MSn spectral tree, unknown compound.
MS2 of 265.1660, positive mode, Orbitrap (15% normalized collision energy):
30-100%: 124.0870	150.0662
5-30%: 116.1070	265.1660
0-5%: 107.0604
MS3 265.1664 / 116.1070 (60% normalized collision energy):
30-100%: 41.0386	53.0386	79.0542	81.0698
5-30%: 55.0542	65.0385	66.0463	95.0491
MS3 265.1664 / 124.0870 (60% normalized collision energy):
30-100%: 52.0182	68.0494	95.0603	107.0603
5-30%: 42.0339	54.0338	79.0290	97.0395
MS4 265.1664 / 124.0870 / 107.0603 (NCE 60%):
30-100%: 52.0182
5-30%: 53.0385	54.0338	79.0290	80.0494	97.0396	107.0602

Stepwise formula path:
C13H21N4O2+, minus C7H7N3O gives C6H14NO+
C13H21N4O2+, minus C7H11NO2 gives C6H10N3+, minus H3N gives C6H7N2+
Q: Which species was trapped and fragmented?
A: [M+H]+
Q: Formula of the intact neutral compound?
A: C13H20N4O2
Q: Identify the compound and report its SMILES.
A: O=C(NCCc1cnccn1)NC1CCC(O)CC1
